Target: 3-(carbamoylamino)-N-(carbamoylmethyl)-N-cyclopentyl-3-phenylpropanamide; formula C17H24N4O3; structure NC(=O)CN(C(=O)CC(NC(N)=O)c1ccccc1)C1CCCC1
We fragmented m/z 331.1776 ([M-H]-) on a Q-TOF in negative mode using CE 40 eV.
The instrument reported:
141.104;1.00 "C7H13N2O-"
146.062;0.07 "C9H8NO-"
158.059;0.07
159.069;0.12
165.104;0.05 "C9H13N2O-"
166.087;0.08 "C9H12NO2-"
185.046;0.05
189.068;0.05 "C10H9N2O2-"
211.045;0.02
228.138;0.32
271.144;0.04 "C16H19N2O2-"
